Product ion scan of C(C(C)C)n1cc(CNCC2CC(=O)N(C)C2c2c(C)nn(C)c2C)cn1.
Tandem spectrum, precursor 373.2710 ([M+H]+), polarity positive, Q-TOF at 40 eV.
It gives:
137.108:100[C8H13N2+] 81.045:51[C4H5N2+] 208.145:9[C11H18N3O+] 166.135:3[C9H16N3+]
